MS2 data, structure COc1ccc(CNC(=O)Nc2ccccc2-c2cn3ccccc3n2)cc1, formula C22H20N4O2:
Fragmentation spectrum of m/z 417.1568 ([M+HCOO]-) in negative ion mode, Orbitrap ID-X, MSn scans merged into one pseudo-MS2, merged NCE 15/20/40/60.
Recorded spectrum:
[208.088, 100%] [C13H10N3-]; [44.998, 63%]; [371.151, 13%] [C22H19N4O2-]; [141.046, 10%]; [130.054, 5%] [C8H6N2-]; [102.035, 4%] [C7H4N-]; [181.077, 3%]
